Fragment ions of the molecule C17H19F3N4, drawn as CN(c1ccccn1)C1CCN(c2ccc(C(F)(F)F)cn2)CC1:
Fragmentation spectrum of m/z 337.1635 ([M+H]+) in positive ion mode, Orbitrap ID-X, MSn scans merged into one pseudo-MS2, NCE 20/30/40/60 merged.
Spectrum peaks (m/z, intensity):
# high (above 30% of base peak)
175.0477, 229.0947, 164.0317
# mid (5-30%)
337.1635, 104.0130, 201.0633, 146.0211, 75.0040, 148.0367, 126.0149, 121.0759
# low (below 5%)
124.0192
